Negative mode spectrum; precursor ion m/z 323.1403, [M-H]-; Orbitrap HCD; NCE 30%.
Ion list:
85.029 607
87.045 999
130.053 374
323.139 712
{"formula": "C19H20N2O3", "smiles": "CC(C)(OCc1nn(Cc2ccccc2)c2ccccc12)C(=O)O", "name": "Bindarit"}
